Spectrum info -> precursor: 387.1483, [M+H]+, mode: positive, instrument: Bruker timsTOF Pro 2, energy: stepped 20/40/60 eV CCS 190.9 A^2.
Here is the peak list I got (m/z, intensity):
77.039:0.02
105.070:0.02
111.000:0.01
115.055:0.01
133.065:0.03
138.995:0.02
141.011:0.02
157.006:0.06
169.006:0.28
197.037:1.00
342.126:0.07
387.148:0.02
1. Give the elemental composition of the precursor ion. C21H24ClN2O3+
2. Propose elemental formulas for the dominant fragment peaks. 342.126 C20H21ClNO2+, 197.037 C10H10ClO2+, 169.006 C8H6ClO2+
3. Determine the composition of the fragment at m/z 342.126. C20H21ClNO2+
4. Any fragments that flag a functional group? 77.039 = phenyl
5. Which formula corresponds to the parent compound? C21H23ClN2O3
6. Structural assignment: CC1CC(C(N)=O)c2ccccc2N1Cc1cc(Cl)c2c(c1)OCCCO2
